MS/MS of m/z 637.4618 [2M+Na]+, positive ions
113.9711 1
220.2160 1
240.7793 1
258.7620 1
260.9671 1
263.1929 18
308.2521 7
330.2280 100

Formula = C16H29N5O
Smiles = Cc1n[nH]c(C)c1C(C)C(=O)N1CCN(CCN(C)C)CC1
Instrument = Bruker timsTOF Pro 2
Collision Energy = stepped 20/40/60 eV
